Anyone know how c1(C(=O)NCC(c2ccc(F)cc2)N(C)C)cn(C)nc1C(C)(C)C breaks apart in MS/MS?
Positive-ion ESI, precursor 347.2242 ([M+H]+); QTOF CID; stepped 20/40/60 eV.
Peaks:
<peaks>
121.0772 [0.02]
122.0847 [0.04]
123.0565 [0.09]
147.0926 [0.04]
150.0799 [0.03]
165.1036 [1.00]
302.1672 [0.56]
347.2254 [0.07]
</peaks>
Collision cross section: 189.9
